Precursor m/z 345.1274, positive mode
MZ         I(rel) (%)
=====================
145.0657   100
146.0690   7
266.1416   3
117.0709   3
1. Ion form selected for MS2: [M+H]+
2. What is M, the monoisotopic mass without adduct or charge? 344.1195
3. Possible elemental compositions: C9H22FN6O3PS (+1.6 ppm), C18H20N2O3S (+1.9 ppm), C16H17FN6S (-5.3 ppm), C7H17F5N6O4 (-8.8 ppm); 81 CHNOPSFCl formulas within 10 ppm
4. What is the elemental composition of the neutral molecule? C18H20N2O3S
5. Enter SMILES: c1cc(C)cc(NC(=O)c2cccc3c2CCC3)c1NS(C)(=O)=O
6. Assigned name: N-(2-methanesulfonamido-5-methylphenyl)-2,3-dihydro-1H-indene-4-carboxamide
7. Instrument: Bruker timsTOF Pro 2
8. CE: 20 eV
9. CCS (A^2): 253.3
